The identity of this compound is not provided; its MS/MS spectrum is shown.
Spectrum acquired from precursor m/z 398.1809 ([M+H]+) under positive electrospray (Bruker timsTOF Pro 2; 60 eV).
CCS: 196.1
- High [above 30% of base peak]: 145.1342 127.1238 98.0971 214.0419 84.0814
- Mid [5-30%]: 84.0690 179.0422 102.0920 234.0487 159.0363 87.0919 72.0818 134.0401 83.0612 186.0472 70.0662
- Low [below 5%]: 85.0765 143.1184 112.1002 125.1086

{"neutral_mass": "397.1726", "precursor_ion": "C18H23F3N5O2+", "fragments": "145.1342 C7H17N2O+; 127.1238 C7H15N2+; 98.0971 C6H12N+", "formula": "C18H22F3N5O2", "name": "4-[(2S)-2-hydroxypropyl]-N-[1-phenyl-5-(trifluoromethyl)-1H-pyrazol-4-yl]piperazine-1-carboxamide", "smiles": "CC(O)CN1CCN(C(=O)Nc2cnn(-c3ccccc3)c2C(F)(F)F)CC1"}
